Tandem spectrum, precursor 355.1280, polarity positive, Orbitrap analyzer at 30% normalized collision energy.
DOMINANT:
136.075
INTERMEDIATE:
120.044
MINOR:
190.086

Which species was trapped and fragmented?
[M+H]+
Molecule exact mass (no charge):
354.1216
Determine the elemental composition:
C19H18N2O5
Deduce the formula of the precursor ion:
C19H19N2O5+
IHD?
12
functional_groups:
carboxylic acid; amide; lactam; methoxy; benzene ring
Structure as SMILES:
COc1cccc(N2CC(C(=O)Nc3cccc(C(=O)O)c3)CC2=O)c1
